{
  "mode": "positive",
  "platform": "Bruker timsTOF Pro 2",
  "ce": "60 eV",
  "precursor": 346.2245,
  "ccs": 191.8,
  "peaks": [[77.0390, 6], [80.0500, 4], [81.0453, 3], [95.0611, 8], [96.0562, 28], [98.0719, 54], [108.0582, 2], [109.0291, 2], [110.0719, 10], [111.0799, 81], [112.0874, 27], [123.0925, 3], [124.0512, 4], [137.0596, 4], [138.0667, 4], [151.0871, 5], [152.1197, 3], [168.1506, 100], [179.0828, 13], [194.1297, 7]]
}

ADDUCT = [M+H]+
CANDIDATE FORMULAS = C13H30F3N5S (-0.5 ppm), C18H27N5O2 (+2.2 ppm), C15H31ClF3N3 (+3.9 ppm); 19 CHNOPSFCl formulas within 10 ppm
FORMULA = C18H27N5O2
FRAGMENTS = 168.1506 C9H18N3+, 98.0719 C4H8N3+, 96.0562 C4H6N3+
NAME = N-[3-(2,2-dimethylpropyl)-1-methyl-1H-pyrazol-5-yl]-5,6-diethyl-3-oxo-2,3-dihydropyridazine-4-carboxamide
SMILES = CC(C)(C)Cc1cc(NC(=O)c2c(CC)c(CC)n[nH]c2=O)n(C)n1
